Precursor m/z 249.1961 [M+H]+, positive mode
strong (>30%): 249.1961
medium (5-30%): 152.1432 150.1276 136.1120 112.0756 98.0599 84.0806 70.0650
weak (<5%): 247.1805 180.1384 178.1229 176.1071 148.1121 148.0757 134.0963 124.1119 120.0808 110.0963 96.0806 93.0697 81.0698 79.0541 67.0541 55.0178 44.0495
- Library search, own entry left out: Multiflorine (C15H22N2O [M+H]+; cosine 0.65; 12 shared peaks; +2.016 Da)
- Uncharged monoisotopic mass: 248.1889
- Which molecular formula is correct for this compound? C15H24N2O
- Elemental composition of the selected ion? C15H25N2O+
- What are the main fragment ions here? 152.1432 C10H18N+; 150.1276 C10H16N+; 112.0756 C6H10NO+; 84.0806 C5H10N+; 70.0650 C4H8N+
- Interpret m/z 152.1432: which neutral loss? C5H7NO
- Putative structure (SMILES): O=C1CCCC2C3CCCN4CCCC(CN12)C34
- Identity: Sophoridine
- What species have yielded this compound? Sophora flavescens, Sophora alopecuroides and others
- Instrument: Orbitrap ID-X
- Collision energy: NCE 60
